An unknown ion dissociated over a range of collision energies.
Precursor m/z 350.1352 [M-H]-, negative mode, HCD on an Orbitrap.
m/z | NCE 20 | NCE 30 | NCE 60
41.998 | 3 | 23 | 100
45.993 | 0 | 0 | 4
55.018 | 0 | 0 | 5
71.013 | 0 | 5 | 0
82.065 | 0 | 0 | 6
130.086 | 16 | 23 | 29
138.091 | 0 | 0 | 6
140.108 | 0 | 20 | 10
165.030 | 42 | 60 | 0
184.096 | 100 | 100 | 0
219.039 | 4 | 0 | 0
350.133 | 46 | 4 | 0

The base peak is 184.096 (C9H14NO3-) when the collision energy is low and 41.998 (CNO-) when it is high.
Formula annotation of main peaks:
184.096 C9H14NO3-, 165.030 C7H5N2O3-, 140.108 C8H14NO-, 130.086 C6H12NO2-, 41.998 CNO-
Top-ranked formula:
C16H21N3O6
Compound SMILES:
CC(C)CC(NC(=O)CCNC(=O)c1ccc([N+](=O)[O-])cc1)C(=O)O
Compound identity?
N-((4-nitrophenyl)carbonyl)-beta-alanylleucine
